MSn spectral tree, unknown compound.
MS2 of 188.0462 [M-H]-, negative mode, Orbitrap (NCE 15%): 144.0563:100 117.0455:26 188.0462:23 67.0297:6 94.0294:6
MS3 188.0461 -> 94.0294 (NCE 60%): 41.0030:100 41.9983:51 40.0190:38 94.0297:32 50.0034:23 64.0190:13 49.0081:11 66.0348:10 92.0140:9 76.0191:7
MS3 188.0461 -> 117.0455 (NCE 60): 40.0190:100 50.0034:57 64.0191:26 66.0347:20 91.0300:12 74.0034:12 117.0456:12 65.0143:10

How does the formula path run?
C9H6N3O2- -(C4H2N2O)-> C5H4NO-
FORMULA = C9H7N3O2
SMILES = O=C(O)c1ccnc(-n2cccn2)c1
